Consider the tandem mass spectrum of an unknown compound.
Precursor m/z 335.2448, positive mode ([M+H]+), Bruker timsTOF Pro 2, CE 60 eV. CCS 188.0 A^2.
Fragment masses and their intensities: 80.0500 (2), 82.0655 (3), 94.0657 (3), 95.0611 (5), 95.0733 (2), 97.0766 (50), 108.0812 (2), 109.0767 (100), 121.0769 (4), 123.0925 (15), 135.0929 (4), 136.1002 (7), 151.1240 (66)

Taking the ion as [M+H]+, the neutral mass is 335.2448 - 1.0073 = 334.2375 Da.
Elemental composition C18H30N4O2 (+1.9 ppm, RDBE 6), picked from 13 formulas within 10 ppm.
Identify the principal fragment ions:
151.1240 C9H15N2+, loss of C9H16N2O2
136.1002 C8H12N2+, loss of C10H19N2O2
123.0925 C7H11N2+, loss of C11H20N2O2
121.0769 C7H9N2+, loss of C11H22N2O2
109.0767 C6H9N2+, loss of C12H22N2O2
97.0766 C5H9N2+, loss of C13H22N2O2
95.0611 C5H7N2+, loss of C13H24N2O2
Formula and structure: C18H30N4O2; Cn1cc(CN2CCN(C(=O)C3CCCO3)CC2)c(C(C)(C)C)n1
